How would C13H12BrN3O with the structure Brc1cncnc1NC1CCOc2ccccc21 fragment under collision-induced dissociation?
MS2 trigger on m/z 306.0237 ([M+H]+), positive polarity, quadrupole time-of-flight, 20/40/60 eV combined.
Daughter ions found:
mz,intensity,formula
173.966,999,C4H5BrN3+
133.065,186,C9H9O+
105.070,167,C8H9+
146.956,75,
95.048,51,C6H7O+
77.039,32,C6H5+
103.054,29,C8H7+
79.055,25,C6H7+
Collision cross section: 161.8
